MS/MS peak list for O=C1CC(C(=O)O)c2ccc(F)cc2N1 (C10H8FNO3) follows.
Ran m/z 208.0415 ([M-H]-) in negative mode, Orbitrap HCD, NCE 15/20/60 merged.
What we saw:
41.0029 (5, C2HO-), 41.9982 (7, CNO-), 126.0346 (6, C9H4N-), 134.0409 (18, C8H5FN-), 142.0295 (5, C9H4NO-), 146.0408 (23, C9H5FN-), 149.0280 (6, C8H4FNO-), 150.0358 (11, C8H5FNO-), 162.0358 (64, C9H5FNO-), 164.0513 (100, C9H7FNO-), 178.0307 (7, C9H5FNO2-), 208.0411 (5, C10H7FNO3-)
